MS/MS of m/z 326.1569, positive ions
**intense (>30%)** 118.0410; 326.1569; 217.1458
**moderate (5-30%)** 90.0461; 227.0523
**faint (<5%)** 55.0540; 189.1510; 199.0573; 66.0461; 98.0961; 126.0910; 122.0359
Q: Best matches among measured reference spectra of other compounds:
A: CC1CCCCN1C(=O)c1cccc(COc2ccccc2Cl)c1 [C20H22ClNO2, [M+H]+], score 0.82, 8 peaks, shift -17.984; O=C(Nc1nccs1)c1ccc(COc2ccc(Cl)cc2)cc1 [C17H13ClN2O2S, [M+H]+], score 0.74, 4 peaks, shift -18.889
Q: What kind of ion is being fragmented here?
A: [M+H]+
Q: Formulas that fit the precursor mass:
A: C10H21F2N7OS (0.0 ppm), C12H19N7O4 (-0.7 ppm), C20H23NOS (-1.3 ppm), C7H19F4N7O3 (+3.3 ppm); 15 CHNOPSFCl formulas within 5 ppm
Q: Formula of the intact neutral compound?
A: C20H23NOS
Q: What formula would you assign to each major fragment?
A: 217.1458 C14H19NO+, 118.0410 C8H6O+, 90.0461 C7H6+
Q: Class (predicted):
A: Benzene and substituted derivatives / Benzoic acids and derivatives
Q: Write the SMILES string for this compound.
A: O=C(c1ccc(CSc2ccccc2)cc1)N1CCCCCC1
Q: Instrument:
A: Orbitrap ID-X
Q: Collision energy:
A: merged NCE 20/45/60
